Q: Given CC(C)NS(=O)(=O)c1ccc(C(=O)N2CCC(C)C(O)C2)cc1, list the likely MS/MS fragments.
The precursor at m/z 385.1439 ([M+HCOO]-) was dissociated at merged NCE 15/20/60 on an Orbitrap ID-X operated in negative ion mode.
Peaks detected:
44.9977; 0.06 / 63.9619; 0.06 / 92.0501; 0.02
118.0657; 0.03 / 120.0449; 0.02 / 122.0276; 0.04
134.0970; 0.03 / 148.0398; 0.03 / 162.0918; 0.03
168.0119; 0.02 / 175.0870; 0.02 / 198.0587; 0.09
233.1289; 0.04 / 259.1446; 0.02 / 275.1759; 0.04
339.1383; 1.00
